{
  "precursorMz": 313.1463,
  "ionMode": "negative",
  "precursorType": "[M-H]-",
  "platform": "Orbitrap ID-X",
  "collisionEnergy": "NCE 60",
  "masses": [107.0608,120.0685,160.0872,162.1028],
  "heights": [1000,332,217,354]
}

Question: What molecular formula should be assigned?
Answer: C17H19FN4O
Question: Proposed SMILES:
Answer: C1(c2cc3n(n2)CCN(C(=O)NCc2ccc(F)cc2)C3)CC1
